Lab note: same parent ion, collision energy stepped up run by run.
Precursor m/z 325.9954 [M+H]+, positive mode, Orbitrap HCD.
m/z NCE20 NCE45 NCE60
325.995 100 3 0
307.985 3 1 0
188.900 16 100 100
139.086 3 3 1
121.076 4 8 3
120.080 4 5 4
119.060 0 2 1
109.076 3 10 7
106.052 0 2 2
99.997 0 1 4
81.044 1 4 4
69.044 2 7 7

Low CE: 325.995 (C12H13BrN3OS+) most intense. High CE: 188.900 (C5H2BrOS+) most intense.
Annotate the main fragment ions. 188.900 C5H2BrOS+, 109.076 C6H9N2+
Which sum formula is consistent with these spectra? C12H12BrN3OS
Resolved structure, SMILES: O=C(c1cc(Br)cs1)N1CC(Cn2ccnc2)C1
